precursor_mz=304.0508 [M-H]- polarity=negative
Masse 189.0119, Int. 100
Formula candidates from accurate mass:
C12H11N5O3S (-0.6 ppm), C10H5F2N9O (-1.4 ppm), C7H14F2N3O6P (-2.5 ppm); 30 CHNOPSFCl formulas within 5 ppm
Deduce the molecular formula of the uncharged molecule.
C12H11N5O3S
Any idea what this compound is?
2-(1H-benzimidazol-2-ylsulfanyl)-N-(4-methoxy-1,2,5-oxadiazol-3-yl)acetamide
2D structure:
COc1nonc1NC(=O)CSc1nc2ccccc2[nH]1
Which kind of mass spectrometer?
Orbitrap ID-X
Energy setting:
NCE 20%
